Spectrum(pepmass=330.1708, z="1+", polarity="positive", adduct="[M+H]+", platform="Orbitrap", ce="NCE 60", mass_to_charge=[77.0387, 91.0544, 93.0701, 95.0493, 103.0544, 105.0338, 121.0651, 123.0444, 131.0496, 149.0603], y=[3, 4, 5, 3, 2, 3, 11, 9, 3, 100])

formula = C19H23NO4
smiles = COc1ccc(CCNCc2ccc3c(c2)OCCO3)cc1OC
